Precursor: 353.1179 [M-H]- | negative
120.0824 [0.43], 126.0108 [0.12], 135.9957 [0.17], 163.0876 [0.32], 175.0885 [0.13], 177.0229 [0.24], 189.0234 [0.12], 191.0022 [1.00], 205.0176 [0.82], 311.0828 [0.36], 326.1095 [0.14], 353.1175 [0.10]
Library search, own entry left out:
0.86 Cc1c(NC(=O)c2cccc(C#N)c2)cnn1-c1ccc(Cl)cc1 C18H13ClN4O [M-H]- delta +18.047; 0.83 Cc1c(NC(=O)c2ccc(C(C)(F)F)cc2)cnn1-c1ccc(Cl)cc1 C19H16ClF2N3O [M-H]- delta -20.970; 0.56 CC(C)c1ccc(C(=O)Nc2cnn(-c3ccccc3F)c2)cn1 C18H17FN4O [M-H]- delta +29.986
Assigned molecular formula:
C19H19ClN4O
Fragment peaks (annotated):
205.0176 C10H6ClN2O-, 189.0234 C10H6ClN2-, 177.0229 C9H6ClN2-, 163.0876 C9H11N2O-, 120.0824 C8H10N-
RDB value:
12
Structure, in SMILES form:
Cc1c(NC(=O)c2ccc(C(C)C)nc2)cnn1-c1cccc(Cl)c1
Instrument:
Bruker timsTOF Pro 2
Collision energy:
40 eV
Collision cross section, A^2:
195.8
